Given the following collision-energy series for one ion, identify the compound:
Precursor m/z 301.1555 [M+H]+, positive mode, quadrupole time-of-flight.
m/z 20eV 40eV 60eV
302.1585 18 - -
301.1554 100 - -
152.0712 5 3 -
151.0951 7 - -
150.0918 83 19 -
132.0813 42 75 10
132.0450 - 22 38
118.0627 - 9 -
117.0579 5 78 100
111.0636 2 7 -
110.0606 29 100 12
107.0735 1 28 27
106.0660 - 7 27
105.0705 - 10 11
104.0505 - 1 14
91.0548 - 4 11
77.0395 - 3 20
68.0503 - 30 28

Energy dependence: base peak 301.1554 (C17H21N2O3+) at low CE -> 117.0579 (C8H7N+) at high CE.
Fragments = 150.0918 C9H12NO+, 132.0813 C9H10N+, 132.0450 C8H6NO+, 117.0579 C8H7N+, 110.0606 C6H8NO+, 107.0735 C7H9N+, 106.0660 C7H8N+, 105.0705 C8H9+
Formula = C17H20N2O3
Smiles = C(CC(=O)N1CCOCc2ccccc21)c1c(C)noc1C
Name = 3-(3,5-dimethyl-1,2-oxazol-4-yl)-1-(1,2,3,5-tetrahydro-4,1-benzoxazepin-1-yl)propan-1-one
